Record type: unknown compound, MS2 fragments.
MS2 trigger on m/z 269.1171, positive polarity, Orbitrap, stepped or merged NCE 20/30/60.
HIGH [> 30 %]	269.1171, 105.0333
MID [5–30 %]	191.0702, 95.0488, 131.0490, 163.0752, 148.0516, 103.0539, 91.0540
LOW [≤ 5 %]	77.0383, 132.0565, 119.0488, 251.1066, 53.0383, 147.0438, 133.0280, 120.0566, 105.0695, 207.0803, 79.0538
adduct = [M+H]+
precursor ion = C17H17O3+
fragments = 191.0702 C11H11O3+; 105.0333 C7H5O+; 95.0488 C6H7O+
neutral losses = C6H6 (benzene) to 191.0702
formula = C17H16O3
name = 3,4-Dimethoxychalcone
smiles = COc1ccc(C=CC(=O)c2ccccc2)cc1OC
